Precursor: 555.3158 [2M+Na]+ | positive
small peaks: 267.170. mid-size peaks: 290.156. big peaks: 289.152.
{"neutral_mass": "266.1630", "formula": "C14H22N2O3", "instrument": "Bruker timsTOF Pro 2", "collision_energy": "20 eV", "ccs": "234.7"}
